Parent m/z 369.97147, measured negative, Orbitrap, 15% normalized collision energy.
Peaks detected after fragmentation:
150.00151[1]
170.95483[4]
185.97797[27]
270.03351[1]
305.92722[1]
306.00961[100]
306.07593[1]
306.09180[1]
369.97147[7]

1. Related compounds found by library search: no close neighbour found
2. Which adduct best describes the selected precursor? [M-H]-
3. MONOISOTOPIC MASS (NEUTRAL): 370.9801
4. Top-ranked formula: C13H10ClN3O4S2
5. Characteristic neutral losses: O2S (sulfur dioxide) to 306.00961
6. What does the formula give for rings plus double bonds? 10
7. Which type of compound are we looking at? Amino acids, peptides, and analogues
8. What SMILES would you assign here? CN1C(C(=O)Nc2ccccn2)=C(O)c2sc(Cl)cc2S1(=O)=O
9. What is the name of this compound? Lornoxicam
